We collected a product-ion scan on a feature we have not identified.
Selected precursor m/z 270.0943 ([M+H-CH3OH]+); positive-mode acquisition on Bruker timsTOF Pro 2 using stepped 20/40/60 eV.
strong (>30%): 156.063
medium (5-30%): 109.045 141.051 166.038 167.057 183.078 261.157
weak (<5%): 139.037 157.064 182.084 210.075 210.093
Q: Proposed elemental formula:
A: C14H17F2NO4
Q: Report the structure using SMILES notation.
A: COC(=O)C(C)(NC(=O)C(C)OC)c1cc(F)ccc1F
